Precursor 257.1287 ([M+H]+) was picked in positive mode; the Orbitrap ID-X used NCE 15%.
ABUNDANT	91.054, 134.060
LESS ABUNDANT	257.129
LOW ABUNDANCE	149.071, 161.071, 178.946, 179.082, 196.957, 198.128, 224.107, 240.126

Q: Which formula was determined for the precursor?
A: C15H17N2O2+
Q: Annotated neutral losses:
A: C6H6 (benzene) to 179.082
Q: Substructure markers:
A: 91.054 = benzyl/tropylium
Q: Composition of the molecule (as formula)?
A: C15H16N2O2
Q: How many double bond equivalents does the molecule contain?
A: 9
Q: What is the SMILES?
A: Cc1ccc(C(=O)NO)cc1NCc1ccccc1
Q: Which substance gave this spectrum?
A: TH34
